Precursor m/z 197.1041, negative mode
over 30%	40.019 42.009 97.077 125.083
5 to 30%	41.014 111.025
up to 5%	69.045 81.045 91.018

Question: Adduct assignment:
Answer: [M-H]-
Question: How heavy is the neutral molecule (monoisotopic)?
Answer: 198.1117
Question: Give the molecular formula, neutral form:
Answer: C8H14N4O2
Question: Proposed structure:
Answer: CC(C(=O)O)n1nnnc1C(C)(C)C
Question: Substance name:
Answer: 2-(5-tert-butyl-1H-1,2,3,4-tetrazol-1-yl)propanoic acid
Question: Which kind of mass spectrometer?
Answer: Orbitrap ID-X
Question: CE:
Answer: NCE 60
